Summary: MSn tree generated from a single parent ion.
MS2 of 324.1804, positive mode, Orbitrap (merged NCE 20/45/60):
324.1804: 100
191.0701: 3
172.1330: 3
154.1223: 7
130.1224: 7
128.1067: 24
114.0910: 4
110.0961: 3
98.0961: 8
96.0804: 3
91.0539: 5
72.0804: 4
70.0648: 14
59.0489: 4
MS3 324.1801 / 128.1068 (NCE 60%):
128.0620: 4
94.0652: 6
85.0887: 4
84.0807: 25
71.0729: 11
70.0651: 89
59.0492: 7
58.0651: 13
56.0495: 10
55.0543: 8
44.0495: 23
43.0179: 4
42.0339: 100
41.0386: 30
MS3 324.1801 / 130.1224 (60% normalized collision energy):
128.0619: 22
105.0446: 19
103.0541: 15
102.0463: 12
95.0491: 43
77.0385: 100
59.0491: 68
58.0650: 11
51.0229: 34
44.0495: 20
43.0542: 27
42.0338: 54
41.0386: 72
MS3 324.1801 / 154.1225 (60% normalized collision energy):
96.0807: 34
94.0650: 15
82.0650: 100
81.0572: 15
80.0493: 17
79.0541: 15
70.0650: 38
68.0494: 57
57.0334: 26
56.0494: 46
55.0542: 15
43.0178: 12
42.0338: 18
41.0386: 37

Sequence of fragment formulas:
C17H26NO5+, minus C10H12O4 gives C7H14NO+
C17H26NO5+, minus C10H10O4 gives C7H16NO+
C17H26NO5+, minus C8H10O4 gives C9H16NO+
{"adduct": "[M+H]+", "formula": "C17H25NO5", "smiles": "C1C(C)OC(C)CN1CC(O)COc1ccc(C(=O)OC)cc1"}
